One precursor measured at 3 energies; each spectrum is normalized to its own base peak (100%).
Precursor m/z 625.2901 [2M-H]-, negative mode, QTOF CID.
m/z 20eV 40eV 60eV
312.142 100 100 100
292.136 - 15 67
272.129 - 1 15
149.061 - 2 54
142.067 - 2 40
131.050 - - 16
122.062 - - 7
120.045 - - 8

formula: C16H21F2NO3
smiles: O=C(NC(CO)Cc1ccc(O)cc1)C1CCCC(F)(F)C1
